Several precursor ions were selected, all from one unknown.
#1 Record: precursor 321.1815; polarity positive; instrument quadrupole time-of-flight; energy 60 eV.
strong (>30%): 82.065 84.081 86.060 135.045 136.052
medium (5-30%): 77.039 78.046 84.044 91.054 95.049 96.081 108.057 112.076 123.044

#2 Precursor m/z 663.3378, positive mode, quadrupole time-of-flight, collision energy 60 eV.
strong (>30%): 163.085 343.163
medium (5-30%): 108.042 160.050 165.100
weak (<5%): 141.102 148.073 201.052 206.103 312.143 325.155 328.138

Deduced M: 320.1742 from 321.1815 as [M+H]+; 320.1743 from 663.3378 as [2M+Na]+.
MolecularFormula:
C17H24N2O4
List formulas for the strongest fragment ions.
from the [2M+Na]+ precursor, 343.163 C17H24N2NaO4+; 201.052 C10H10NaO3+; 165.100 C7H14N2NaO+; 163.085 C7H12N2NaO+; 108.042 C4H7NNaO+
Best-matching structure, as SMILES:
CNC(=O)C1CCN(C(=O)COc2ccc(C)cc2OC)CC1
Assigned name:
1-[2-(2-methoxy-4-methylphenoxy)acetyl]-N-methylpiperidine-4-carboxamide
